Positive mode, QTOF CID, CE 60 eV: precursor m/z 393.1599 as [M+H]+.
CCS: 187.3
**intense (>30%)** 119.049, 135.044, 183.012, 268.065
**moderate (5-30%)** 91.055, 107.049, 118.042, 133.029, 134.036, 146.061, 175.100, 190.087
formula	C18H24N4O4S
fragments	268.065 C12H14NO4S+; 183.012 C8H7O3S+; 119.049 C8H7O+
smiles	Cc1ccc(S(=O)(=O)N2CCOCC2)cc1C(=O)NCCCn1ccnc1
